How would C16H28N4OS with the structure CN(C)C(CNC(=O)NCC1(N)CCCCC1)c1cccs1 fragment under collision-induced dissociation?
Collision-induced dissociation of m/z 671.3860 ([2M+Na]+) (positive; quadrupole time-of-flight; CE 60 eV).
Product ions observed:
347.189:45  219.057:18  213.164:4  194.087:12  193.078:100  172.991:4  161.108:22  151.128:24  151.121:22  134.095:16
Ion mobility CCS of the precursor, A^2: 263.7
